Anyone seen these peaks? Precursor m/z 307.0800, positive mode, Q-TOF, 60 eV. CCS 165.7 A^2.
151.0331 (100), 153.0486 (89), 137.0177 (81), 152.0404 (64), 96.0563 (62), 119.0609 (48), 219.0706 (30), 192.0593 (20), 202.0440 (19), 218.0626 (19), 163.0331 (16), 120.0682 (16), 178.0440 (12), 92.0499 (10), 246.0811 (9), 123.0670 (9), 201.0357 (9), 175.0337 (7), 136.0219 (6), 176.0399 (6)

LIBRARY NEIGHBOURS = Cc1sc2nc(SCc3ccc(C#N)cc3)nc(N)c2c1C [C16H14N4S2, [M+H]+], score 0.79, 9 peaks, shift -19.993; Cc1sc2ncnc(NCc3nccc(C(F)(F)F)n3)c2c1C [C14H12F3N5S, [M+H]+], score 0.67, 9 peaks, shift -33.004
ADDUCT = [M+H]+
CANDIDATE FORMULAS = C14H9F3N4O (-0.4 ppm), C8H17ClF2N4O2S (-0.5 ppm), C12H14N6S2 (+1.9 ppm), C7H16ClFN4O6 (-5.0 ppm); 67 CHNOPSFCl formulas within 10 ppm
FORMULA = C12H14N6S2
RDBE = 9
NAME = 5,6-dimethyl-2-{[(1-methyl-1H-1,2,4-triazol-5-yl)methyl]sulfanyl}thieno[2,3-d]pyrimidin-4-amine
SMILES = Cc1sc2nc(SCc3ncnn3C)nc(N)c2c1C
